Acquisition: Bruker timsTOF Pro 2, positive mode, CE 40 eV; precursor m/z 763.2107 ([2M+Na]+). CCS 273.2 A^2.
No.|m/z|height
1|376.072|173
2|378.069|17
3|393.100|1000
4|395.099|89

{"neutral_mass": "370.1100", "formula": "C18H18N4O3S", "precursor_ion": "C36H36N8NaO6S2+"}
